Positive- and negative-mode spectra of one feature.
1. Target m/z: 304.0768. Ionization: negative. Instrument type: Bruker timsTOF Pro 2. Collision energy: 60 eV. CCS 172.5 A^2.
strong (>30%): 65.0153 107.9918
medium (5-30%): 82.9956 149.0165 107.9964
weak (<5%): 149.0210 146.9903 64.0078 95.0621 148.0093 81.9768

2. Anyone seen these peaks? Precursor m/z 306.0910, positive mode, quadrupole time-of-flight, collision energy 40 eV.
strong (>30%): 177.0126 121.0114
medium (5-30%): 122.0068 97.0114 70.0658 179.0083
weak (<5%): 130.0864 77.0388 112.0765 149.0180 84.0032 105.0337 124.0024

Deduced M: 305.0841 from 304.0768 as [M-H]-; 305.0837 from 306.0910 as [M+H]+.
- What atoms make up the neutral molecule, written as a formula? C14H15N3O3S
- Annotated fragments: from the [M+H]+ precursor, 177.0126 C8H5N2OS+; 149.0180 C7H5N2S+; 130.0864 C6H12NO2+; 112.0765 C6H10NO+; 70.0658 C4H8N+
- Compound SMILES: O=C(O)CCN(C(=O)c1cc(-c2cccs2)[nH]n1)C1CC1
